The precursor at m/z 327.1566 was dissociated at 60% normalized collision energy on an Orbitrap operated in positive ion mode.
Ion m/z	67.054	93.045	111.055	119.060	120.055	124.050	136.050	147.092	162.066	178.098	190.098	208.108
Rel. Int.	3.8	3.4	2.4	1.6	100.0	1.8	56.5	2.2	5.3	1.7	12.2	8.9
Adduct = [M+H]+
Formula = C16H18N6O2
Groups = amide; imidazole; pyrazole
Smiles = c1cn2ccnc(C(=O)Nc3cc(C4CCCOC4)nn3C)c2n1
